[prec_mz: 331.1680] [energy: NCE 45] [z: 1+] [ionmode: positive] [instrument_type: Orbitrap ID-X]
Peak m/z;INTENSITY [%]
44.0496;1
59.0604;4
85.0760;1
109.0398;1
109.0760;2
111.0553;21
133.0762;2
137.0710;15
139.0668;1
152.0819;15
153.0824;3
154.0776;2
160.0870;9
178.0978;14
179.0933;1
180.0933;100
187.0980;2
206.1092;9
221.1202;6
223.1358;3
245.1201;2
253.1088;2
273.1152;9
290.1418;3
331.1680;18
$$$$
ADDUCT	[M+H]+
FORMULA	C16H19FN6O
GROUPS	aniline nitrogen, piperazine, pyrimidine, aryl fluoride
SMILES	Cn1cnc(N2CCN(c3ncnc(C4CC4)c3F)CC2)cc1=O
